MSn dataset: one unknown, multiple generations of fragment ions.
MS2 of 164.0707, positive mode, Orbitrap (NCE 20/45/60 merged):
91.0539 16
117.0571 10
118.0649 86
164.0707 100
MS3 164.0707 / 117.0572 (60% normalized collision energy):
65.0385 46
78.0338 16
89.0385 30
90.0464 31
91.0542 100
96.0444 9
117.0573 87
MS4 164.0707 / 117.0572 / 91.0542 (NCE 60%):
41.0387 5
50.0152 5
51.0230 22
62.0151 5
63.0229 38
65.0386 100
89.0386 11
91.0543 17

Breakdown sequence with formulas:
C9H10NO2+, minus CH3O2 gives C8H7N+, minus CN gives C7H7+
Question: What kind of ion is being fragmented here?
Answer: [M+H]+
Question: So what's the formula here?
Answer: C9H9NO2
Question: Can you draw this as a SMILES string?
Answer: O=C(O)C1Cc2cccnc2C1
